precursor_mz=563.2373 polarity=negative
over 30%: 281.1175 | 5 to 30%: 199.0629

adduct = [2M-H]-
formula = C14H14N6O
precursor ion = C28H27N12O2-
fragments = 281.1175 C14H13N6O-, 199.0629 C10H7N4O-
rdbe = 11
groups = amide, benzene ring, pyrazole
smiles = Cc1nc(-c2cccc(NC(=O)c3cnn(C)c3)c2)n[nH]1
instrument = Bruker timsTOF Pro 2
collision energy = 40 eV
ccs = 284.0
